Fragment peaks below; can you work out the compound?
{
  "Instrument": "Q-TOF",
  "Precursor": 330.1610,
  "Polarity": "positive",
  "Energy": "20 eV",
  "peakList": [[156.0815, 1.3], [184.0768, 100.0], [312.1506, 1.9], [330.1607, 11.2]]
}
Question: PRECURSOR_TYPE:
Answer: [M+H]+
Question: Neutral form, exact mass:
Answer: 329.1528
Question: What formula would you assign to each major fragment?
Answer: 184.0768 C12H10NO+
Question: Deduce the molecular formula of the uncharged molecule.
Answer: C21H19N3O
Question: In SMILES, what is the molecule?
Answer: Cc1[nH]c2ccccc2c1NC(=O)CCc1ccc2ccccc2n1
Question: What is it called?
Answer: N-(2-methyl-1H-indol-3-yl)-3-(quinolin-2-yl)propanamide
